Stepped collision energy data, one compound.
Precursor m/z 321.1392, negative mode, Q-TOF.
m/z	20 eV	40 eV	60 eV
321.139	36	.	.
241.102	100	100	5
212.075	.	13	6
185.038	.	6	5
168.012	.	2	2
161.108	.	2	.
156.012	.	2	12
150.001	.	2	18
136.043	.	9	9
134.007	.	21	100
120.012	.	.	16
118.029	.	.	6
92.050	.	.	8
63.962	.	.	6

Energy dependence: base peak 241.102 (C11H17N2O2S-) at low CE -> 134.007 (C7H4NS-) at high CE.
{"adduct": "[M-H]-", "formula": "C15H22N4O2S", "smiles": "CC(C)(C)NS(=O)(=O)c1ccccc1CNCc1cc[nH]n1"}
